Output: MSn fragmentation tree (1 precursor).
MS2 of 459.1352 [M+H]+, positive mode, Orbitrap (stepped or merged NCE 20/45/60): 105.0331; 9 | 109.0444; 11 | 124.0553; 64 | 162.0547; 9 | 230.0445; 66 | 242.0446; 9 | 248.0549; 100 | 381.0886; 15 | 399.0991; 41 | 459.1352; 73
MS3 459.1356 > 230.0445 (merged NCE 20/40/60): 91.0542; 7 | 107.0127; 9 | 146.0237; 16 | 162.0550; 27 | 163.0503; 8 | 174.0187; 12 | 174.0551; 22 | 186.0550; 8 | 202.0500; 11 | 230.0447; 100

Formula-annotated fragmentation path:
C26H20FN2O5+ -(C14H12FNO)-> C12H8NO4+
Molecular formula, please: C26H19FN2O5. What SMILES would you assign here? O=C(Cn1cc(C(=O)c2ccccc2)c(=O)c2cc3c(cc21)OCCO3)Nc1ccc(F)cc1.
